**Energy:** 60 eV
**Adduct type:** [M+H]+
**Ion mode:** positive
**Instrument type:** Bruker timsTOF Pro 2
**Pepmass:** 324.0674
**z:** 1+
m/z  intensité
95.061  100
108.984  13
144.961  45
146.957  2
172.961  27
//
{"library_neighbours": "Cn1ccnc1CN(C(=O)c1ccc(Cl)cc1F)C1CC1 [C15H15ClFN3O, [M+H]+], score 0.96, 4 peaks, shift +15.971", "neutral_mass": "323.0592", "candidate_formulas": "C10H17N3O5S2 (-2.6 ppm), C15H15Cl2N3O (+2.8 ppm), C9H20F2NO3PS2 (+3.4 ppm); 80 CHNOPSFCl formulas within 10 ppm", "formula": "C15H15Cl2N3O", "fragments": "144.961 C6H3Cl2+; 108.984 C6H2Cl+; 95.061 C5H7N2+", "smiles": "c1(Cl)cc(Cl)cc(C(=O)N(Cc2nccn2C)C2CC2)c1"}
